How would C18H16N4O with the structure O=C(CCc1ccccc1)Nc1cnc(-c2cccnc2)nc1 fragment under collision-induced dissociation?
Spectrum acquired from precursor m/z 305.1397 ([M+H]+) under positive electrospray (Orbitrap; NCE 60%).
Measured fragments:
{"mz": [119.0604,145.0635,146.0712,171.0793,172.0744,173.0822,174.0663,199.0615,213.0772,305.1399], "intensity": [23,112,157,174,262,1000,179,53,435,73]}
